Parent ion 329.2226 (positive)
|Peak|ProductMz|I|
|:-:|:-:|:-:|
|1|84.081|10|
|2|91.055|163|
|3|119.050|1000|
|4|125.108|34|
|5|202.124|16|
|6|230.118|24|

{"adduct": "[M+H]+", "candidate_formulas": "C11H30FN6O2P (+0.4 ppm), C20H28N2O2 (+0.7 ppm), C13H28N8S (-1.3 ppm), C18H33O3P (-4.3 ppm), C12H29FN4O5 (+9.5 ppm); 19 CHNOPSFCl formulas within 10 ppm", "formula": "C20H28N2O2", "fragments": "125.108 C7H13N2+; 119.050 C8H7O+; 91.055 C7H7+", "smiles": "O=C(c1ccc(C)cc1)N1CCCC(C(=O)N(C)C(C)C2CC2)C1", "instrument": "Bruker timsTOF Pro 2", "collision_energy": "40 eV", "ccs": "183.6"}
